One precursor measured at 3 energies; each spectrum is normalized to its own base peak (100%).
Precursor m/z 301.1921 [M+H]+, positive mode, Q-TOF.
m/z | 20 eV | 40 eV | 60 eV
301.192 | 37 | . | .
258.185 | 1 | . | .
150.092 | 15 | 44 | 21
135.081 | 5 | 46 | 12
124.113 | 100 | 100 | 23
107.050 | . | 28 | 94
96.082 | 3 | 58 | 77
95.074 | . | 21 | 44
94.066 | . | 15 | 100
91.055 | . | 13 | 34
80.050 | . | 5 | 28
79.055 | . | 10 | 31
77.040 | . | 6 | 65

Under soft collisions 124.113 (C8H14N+) leads; under hard collisions 94.066 (C6H8N+) leads.
Question: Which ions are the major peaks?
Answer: 150.092 C9H12NO+, 135.081 C9H11O+, 124.113 C8H14N+, 107.050 C7H7O+, 96.082 C6H10N+, 95.074 C6H9N+, 94.066 C6H8N+, 91.055 C7H7+
Question: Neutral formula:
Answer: C18H24N2O2
Question: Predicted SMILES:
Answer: CCOc1cccc(CNC(=O)c2cc(C)n(CC)c2C)c1
